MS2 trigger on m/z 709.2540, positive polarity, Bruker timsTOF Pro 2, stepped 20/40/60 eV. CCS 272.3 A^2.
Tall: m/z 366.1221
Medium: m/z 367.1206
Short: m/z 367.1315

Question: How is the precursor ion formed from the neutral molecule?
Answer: [2M+Na]+
Question: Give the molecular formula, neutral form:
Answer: C21H17N3O2
Question: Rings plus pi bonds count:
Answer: 15
